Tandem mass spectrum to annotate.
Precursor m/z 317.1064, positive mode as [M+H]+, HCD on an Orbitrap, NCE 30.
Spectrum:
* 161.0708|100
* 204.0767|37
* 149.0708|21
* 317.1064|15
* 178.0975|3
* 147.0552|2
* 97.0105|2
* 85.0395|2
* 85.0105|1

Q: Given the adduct [M+H]+, what is the neutral mass? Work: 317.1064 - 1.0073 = 316.0991 Da.
Elemental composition C15H16N4O2S (-0.9 ppm, RDBE 10), picked from 28 formulas within 5 ppm.
Reading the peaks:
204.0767 C10H10N3O2+, loss of C5H7NS
161.0708 C9H9N2O+, loss of C6H8N2OS
149.0708 C8H9N2O+, loss of C7H8N2OS
Identified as Cn1nccc1-c1ccc(CNC(=O)NCc2cccs2)o1 (molecular formula C15H16N4O2S).
